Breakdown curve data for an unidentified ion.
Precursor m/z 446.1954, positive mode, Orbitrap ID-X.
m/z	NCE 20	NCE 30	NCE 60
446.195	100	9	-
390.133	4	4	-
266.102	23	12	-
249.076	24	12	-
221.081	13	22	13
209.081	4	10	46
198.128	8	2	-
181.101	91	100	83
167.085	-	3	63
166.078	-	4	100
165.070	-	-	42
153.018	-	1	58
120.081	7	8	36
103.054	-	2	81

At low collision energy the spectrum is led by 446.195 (C27H28NO5+); at high energy, 166.078 (C13H10+) takes over.
ADDUCT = [M+H]+
FRAGMENTS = 266.102 C13H16NO5+, 249.076 C13H13O5+, 221.081 C12H13O4+, 209.081 C11H13O4+, 181.101 C14H13+, 167.085 C13H11+, 166.078 C13H10+, 165.070 C13H9+
FORMULA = C27H27NO5
SMILES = c1cccc(C(CNC(=O)COc2cc(O)c3c(c2)OC(C)(C)CC3=O)c2ccccc2)c1
